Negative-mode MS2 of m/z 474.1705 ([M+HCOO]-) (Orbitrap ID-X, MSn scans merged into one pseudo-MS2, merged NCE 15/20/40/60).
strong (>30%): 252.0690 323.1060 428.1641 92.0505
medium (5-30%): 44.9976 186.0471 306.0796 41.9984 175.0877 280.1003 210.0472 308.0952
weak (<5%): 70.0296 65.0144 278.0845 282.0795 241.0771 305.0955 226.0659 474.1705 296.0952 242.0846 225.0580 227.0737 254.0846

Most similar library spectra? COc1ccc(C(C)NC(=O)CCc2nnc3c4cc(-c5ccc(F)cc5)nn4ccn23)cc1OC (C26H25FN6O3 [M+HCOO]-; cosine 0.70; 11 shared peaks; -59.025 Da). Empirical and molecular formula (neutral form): C23H20FN7O. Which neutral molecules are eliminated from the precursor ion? CH2O2 (formic acid from the adduct) to 428.1641. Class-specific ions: 41.9984 = cyanate. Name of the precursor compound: 3-[9-(4-FLUOROPHENYL)PYRAZOLO[1,5-A][1,2,4]TRIAZOLO[3,4-C]PYRAZIN-3-YL]-N-[2-(3-PYRIDINYL)ETHYL]PROPANAMIDE. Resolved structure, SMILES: O=C(CCc1nnc2c3cc(-c4ccc(F)cc4)nn3ccn12)NCCc1cccnc1.
